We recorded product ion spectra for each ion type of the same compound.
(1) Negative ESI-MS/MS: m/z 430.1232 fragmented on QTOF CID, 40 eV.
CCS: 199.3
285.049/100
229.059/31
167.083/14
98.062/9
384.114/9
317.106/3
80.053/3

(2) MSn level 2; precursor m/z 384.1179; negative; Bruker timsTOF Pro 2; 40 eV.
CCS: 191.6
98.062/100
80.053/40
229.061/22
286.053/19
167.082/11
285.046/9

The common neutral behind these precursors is 385.1250 from 430.1232 as [M+HCOO]-, 385.1252 from 384.1179 as [M-H]-.
Elemental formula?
C17H18F3N3O4
Major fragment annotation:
from the [M-H]- precursor, 229.061 C12H9N2O3-, 167.082 C8H11N2O2-, 98.062 C5H8NO-
Q: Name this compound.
(1R,4R)-N-{2-oxo-1-[3-(trifluoromethoxy)phenyl]pyrrolidin-3-yl}-2-oxa-5-azabicyclo[2.2.1]heptane-5-carboxamide
Canonical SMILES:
C1CC(NC(=O)N2CC3CC2CO3)C(=O)N1c1cccc(OC(F)(F)F)c1
